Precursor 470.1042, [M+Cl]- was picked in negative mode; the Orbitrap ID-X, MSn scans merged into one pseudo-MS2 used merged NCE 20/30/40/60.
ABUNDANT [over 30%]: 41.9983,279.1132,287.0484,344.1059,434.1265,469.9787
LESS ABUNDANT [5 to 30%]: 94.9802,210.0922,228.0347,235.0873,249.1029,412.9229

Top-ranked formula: C24H22ClN3O3
Write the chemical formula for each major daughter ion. 434.1265 C24H21ClN3O3-; 279.1132 C17H15N2O2-; 249.1029 C16H13N2O-; 235.0873 C15H11N2O-; 210.0922 C14H12NO-; 41.9983 CNO-
What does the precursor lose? ClH (hydrogen chloride) to 434.1265
Groups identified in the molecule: amide, benzene ring, aryl chloride
Proposed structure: Cc1ccc(C(=O)Nc2ccc(C(=O)NCCNC(=O)c3ccccc3Cl)cc2)cc1
